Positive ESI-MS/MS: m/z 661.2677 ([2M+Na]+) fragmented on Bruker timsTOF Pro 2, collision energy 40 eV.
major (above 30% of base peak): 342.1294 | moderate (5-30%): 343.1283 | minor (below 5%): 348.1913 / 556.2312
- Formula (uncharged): C15H20F3NO3
